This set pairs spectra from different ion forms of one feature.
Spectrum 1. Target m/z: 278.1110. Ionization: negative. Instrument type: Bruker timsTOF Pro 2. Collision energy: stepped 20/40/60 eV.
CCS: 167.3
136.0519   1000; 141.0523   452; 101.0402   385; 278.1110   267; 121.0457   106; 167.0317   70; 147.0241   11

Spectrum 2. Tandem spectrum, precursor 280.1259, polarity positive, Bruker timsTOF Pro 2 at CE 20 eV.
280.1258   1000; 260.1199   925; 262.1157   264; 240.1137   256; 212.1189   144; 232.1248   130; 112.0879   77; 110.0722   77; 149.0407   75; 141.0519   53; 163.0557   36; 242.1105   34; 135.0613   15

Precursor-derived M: 279.1183 from 278.1110 as [M-H]-, 279.1186 from 280.1259 as [M+H]+.
1. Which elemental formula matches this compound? C14H15F2N3O
2. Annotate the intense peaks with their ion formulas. from the [M+H]+ precursor, 262.1157 C14H14F2N3+; 260.1199 C14H15FN3O+; 240.1137 C14H14N3O+; 232.1248 C13H15FN3+; 112.0879 C5H10N3+
3. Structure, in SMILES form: Cc1n[nH]c(NC(=O)Cc2cccc(C(F)F)c2)c1C
